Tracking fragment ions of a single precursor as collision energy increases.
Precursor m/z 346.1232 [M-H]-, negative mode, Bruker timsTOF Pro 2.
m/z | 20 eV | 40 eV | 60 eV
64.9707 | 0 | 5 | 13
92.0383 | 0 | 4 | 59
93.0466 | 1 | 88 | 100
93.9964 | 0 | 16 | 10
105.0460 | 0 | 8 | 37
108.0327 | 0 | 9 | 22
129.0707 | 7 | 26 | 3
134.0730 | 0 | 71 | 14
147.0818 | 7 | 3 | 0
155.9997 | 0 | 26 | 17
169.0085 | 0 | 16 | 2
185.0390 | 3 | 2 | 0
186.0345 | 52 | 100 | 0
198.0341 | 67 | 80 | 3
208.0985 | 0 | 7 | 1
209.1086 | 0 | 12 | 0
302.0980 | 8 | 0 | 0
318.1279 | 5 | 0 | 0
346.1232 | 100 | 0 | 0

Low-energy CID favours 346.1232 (C17H20N3O3S-), whereas high-energy CID favours 93.0466 (C5H5N2-).
Q: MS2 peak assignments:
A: 209.1086 C14H13N2-; 198.0341 C7H8N3O2S-; 186.0345 C6H8N3O2S-; 169.0085 C6H5N2O2S-; 155.9997 C5H4N2O2S-; 129.0707 C10H9-; 105.0460 C6H5N2-; 93.9964 CH4NO2S-
Q: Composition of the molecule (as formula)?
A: C17H21N3O3S
Q: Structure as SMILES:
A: c1(C2(CNc3ccc(S(=O)(=O)NC)cn3)CC(O)C2)ccccc1
Q: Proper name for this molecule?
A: N-methyl-6-({[(1s,3s)-3-hydroxy-1-phenylcyclobutyl]methyl}amino)pyridine-3-sulfonamide
